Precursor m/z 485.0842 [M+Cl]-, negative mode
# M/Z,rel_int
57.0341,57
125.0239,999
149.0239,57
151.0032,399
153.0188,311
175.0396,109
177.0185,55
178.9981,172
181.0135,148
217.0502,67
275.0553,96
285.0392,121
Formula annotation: C21H22O11
Write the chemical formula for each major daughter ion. 181.0135 C8H5O5-; 178.9981 C8H3O5-; 153.0188 C7H5O4-; 151.0032 C7H3O4-; 125.0239 C6H5O3-
What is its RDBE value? 11
What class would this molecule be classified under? Flavonoids / Flavonoid glycosides
From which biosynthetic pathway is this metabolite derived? Shikimates and Phenylpropanoids > Flavonoids > Dihydroflavonols
Record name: Taxifolin 7-O-rhamnoside
Compound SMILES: CC1OC(Oc2cc(O)c3c(c2)OC(c2ccc(O)c(O)c2)C(O)C3=O)C(O)C(O)C1O
Source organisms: Hypericum japonicum
Instrument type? Orbitrap ID-X
Collision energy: NCE 60%
